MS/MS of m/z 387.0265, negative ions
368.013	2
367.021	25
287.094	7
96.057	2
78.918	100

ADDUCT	[M-H]-
NEUTRAL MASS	388.0335
FORMULA	C17H14BrFN4O
NEUTRAL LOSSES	FH (hydrogen fluoride) to 367.021
DIAGNOSTIC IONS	78.918 = bromide
SMILES	Cc1nc(C)n(-c2ccc(C(=O)Nc3ccc(Br)cc3F)cc2)n1
INSTRUMENT	Bruker timsTOF Pro 2
COLLISION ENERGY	40 eV
CCS	199.2
